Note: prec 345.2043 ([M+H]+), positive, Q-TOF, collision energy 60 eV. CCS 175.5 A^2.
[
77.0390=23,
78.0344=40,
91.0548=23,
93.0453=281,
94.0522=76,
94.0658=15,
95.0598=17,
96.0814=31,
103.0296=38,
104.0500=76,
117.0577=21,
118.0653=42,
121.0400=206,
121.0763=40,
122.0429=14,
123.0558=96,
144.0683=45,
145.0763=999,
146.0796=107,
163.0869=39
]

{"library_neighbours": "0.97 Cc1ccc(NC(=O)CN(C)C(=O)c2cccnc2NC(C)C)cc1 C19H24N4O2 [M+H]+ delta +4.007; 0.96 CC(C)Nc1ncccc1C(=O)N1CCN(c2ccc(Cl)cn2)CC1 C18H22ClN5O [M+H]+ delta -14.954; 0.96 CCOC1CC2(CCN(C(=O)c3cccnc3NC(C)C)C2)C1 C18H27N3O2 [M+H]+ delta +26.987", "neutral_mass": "344.1961", "formula": "C17H24N6O2", "groups": "amide, alcohol, pyridine, piperidine", "smiles": "CC(C)Nc1ncccc1C(=O)N1CCCC(O)(Cn2ccnn2)C1"}
